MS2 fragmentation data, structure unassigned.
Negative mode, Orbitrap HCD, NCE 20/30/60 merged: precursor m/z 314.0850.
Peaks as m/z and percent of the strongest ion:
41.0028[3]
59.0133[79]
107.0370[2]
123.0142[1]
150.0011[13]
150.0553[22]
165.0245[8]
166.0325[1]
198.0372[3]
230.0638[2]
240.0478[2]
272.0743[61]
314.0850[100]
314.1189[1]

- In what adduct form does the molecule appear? [M-H]-
- What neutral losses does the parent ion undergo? C2H2O (ketene) to 272.0743
- what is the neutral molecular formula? C17H17NO3S
- Any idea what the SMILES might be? CC(=O)Nc1ccc(Sc2ccccc2COC(C)=O)cc1
- What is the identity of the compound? 2-{[4-(acetylamino)phenyl]sulfanyl}benzyl acetate
